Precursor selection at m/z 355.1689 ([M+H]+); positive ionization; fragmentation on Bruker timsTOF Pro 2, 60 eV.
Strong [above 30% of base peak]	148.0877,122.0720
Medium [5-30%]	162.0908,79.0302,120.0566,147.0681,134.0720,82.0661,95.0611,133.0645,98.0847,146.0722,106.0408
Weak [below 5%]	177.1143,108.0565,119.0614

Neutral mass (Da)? 354.1604
Annotated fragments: 98.0847 C5H10N2+; 82.0661 C5H8N+
Determine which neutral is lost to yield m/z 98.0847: C13H10FN4O
Which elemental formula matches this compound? C18H19FN6O
2D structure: Cc1cc(-c2noc(CN3CCN(c4cnccn4)CC3)n2)ccc1F
Compound: 2-(4-{[3-(4-fluoro-3-methylphenyl)-1,2,4-oxadiazol-5-yl]methyl}piperazin-1-yl)pyrazine
